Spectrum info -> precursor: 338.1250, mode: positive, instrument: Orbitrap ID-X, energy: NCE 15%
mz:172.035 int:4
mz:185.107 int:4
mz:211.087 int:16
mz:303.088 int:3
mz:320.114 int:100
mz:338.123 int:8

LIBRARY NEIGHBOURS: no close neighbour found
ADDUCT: [M+H]+
FORMULA: C17H15N5O3
SMILES: Nc1c(C(=O)Nc2ccccc2Nc2ccccc2)[nH]c(=O)[nH]c1=O
